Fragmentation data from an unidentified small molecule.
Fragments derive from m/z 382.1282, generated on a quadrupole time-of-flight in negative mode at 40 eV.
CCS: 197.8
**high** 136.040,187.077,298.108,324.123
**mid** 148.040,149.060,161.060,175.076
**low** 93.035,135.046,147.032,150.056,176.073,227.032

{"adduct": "[M-H]-", "formula": "C21H21NO6", "smiles": "O=C(O)COc1cccc(C(=O)N2CCCC2c2cccc3c2OCCO3)c1"}
